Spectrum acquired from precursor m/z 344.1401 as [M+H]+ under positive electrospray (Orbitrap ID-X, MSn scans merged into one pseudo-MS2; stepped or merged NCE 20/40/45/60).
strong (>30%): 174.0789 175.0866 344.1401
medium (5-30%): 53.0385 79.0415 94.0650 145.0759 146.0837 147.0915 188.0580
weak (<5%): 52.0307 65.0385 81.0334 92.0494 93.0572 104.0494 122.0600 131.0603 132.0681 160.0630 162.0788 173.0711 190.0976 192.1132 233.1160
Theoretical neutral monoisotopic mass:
343.1332
Calculated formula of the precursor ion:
C18H19FN3O3+
Which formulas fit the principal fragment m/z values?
188.0580 C10H8N2O2+; 175.0866 C10H11N2O+; 174.0789 C10H10N2O+; 147.0915 C9H11N2+; 146.0837 C9H10N2+; 145.0759 C9H9N2+; 94.0650 C6H8N+; 79.0415 C5H5N+
Write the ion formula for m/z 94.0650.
C6H8N+
Which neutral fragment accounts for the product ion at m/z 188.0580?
C8H11FNO
Composition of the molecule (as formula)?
C18H18FN3O3
Compute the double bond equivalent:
11
Moieties:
amide, benzene ring, furan, imidazole, aryl fluoride
Canonical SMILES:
Cn1cc(-c2ccco2)nc1CCNC(=O)COc1ccc(F)cc1
